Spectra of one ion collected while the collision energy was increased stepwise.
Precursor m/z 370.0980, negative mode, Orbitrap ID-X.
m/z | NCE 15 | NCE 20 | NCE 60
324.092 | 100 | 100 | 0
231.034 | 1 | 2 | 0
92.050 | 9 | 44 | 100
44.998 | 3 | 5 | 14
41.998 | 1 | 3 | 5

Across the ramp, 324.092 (C16H14N5OS-) is the base peak at the low end and 92.050 (C6H6N-) at the high end.
ADDUCT: [M+HCOO]-
FORMULA: C16H15N5OS
SMILES: c1(CC(=O)NC2CN(c3ncnc4ccsc34)C2)cccnc1
